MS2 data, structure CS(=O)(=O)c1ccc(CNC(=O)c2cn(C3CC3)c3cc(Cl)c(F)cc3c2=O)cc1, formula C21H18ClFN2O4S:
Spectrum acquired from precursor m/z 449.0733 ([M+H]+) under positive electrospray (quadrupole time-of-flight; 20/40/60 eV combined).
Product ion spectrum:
Faint, ≤ 5 %: 196.033 236.028 | Moderate, 5–30 %: 107.049 | Intense, > 30 %: 264.023 449.074
